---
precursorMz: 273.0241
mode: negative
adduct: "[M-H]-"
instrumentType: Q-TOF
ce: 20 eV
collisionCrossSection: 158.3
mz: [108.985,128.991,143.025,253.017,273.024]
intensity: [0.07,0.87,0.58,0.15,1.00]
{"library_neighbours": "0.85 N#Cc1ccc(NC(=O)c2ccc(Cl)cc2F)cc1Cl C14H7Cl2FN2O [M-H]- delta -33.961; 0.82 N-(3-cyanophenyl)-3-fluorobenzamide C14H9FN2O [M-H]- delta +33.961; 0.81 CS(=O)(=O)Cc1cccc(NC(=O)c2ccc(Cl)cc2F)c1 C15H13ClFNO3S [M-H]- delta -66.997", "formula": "C14H8ClFN2O", "smiles": "Clc1ccc(C(=O)Nc2cccc(C#N)c2)c(F)c1"}
